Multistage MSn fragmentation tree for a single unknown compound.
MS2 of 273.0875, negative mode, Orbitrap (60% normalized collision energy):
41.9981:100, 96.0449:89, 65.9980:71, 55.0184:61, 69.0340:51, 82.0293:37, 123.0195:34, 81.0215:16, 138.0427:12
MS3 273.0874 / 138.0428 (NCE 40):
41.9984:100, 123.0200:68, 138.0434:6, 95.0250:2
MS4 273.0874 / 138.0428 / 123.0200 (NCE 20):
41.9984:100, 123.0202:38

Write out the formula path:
C14H13N2O4-, minus C8H7O2 gives C6H6N2O2-, minus CH3 gives C5H3N2O2-
Q: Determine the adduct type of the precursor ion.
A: [M-H]-
Q: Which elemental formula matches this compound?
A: C14H14N2O4
Q: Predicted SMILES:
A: Cc1noc(C)c1C(=O)NCc1cccc(C(=O)O)c1
